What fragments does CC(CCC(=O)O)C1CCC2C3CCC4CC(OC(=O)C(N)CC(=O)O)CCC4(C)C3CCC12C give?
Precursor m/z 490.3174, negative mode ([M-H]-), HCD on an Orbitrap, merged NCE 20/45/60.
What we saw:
<peaks>
moz:490.3158 | ab:100 | label:C28H44NO6-
moz:375.2888 | ab:41 | label:C24H39O3-
moz:114.0191 | ab:77 | label:C4H4NO3-
moz:86.0241 | ab:2 | label:C3H4NO2-
moz:72.0085 | ab:13 | label:C2H2NO2-
moz:71.0133 | ab:40 | label:C3H3O2-
moz:70.0293 | ab:10 | label:C3H4NO-
</peaks>
